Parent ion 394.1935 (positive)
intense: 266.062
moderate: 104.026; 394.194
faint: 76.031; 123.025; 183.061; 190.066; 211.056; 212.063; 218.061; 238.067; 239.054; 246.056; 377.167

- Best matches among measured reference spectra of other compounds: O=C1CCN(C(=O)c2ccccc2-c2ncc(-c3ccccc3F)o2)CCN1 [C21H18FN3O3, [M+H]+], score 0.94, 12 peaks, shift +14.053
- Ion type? [M+H]+
- Formula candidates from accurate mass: C24H28NO2P (+1.2 ppm), C23H24FN3O2 (+2.5 ppm), C19H27N3O6 (-9.6 ppm); 81 CHNOPSFCl formulas within 10 ppm
- State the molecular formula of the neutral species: C23H24FN3O2
- Best-matching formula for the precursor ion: C23H25FN3O2+
- Fragmentation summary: 266.062 C16H9FNO2+
- Substructures: amide, primary amine, benzene ring, piperidine, aryl fluoride
- Putative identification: 1-(1-{2-[5-(2-fluorophenyl)-1,3-oxazol-2-yl]benzoyl}piperidin-3-yl)ethan-1-amine
- SMILES: c1(-c2cnc(-c3ccccc3C(=O)N3CCCC(C(C)N)C3)o2)ccccc1F
- Instrument: Bruker timsTOF Pro 2
- CE: 20/40/60 eV combined
- Collision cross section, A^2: 192.1
